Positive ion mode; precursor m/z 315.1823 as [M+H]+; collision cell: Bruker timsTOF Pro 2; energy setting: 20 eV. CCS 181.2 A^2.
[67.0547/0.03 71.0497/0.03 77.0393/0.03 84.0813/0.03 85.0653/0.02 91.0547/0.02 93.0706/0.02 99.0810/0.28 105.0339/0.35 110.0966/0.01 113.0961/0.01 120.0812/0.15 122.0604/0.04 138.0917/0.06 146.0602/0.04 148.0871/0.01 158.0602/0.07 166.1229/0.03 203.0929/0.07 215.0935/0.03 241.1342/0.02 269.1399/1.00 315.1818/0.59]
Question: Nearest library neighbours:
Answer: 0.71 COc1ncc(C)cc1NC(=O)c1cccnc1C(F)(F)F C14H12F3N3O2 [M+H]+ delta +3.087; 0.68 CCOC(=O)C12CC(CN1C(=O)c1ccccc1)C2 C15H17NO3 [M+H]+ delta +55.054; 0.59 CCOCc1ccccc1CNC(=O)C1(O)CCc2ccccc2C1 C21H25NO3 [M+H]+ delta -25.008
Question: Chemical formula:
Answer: C17H22N4O2
Question: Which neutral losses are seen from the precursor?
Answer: C2H6O (ethanol) to 269.1399
Question: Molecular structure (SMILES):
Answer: CCOC(Cn1cc(CNC(=O)c2ccccc2)nn1)C1CC1
Question: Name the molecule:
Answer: N-{[1-(2-cyclopropyl-2-ethoxyethyl)-1H-1,2,3-triazol-4-yl]methyl}benzamide
